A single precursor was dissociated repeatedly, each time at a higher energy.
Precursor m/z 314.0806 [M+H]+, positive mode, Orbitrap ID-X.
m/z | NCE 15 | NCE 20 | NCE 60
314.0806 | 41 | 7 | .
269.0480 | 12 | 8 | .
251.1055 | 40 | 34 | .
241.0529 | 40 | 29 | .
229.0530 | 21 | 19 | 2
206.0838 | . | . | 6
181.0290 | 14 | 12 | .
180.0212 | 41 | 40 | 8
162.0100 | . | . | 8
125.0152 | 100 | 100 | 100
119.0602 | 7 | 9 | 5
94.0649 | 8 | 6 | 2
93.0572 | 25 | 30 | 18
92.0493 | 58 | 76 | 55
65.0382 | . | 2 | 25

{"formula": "C15H12ClN5O", "smiles": "O=C(NCc1ccccc1Cl)c1nnn(-c2ccccc2)n1"}
